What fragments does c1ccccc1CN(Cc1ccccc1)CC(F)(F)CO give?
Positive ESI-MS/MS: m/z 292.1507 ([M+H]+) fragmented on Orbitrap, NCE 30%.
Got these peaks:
91.0538 999
124.0565 32
181.1010 78
200.0879 52
